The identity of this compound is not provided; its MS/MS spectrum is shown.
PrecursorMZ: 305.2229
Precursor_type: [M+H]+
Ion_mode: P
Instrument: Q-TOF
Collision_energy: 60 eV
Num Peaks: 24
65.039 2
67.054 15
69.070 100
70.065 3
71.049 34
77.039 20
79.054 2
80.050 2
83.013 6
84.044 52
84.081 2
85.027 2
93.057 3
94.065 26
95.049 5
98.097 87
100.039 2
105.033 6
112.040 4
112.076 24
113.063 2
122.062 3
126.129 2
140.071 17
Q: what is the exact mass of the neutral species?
304.2151
Can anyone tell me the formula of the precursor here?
C18H29N2O2+
Lost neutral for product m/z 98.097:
C12H17NO2
Formula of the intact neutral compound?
C18H28N2O2
Elucidated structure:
C=CCN(C(=O)C1CC(=O)N(C2CCCC2)C1)C1CCCC1
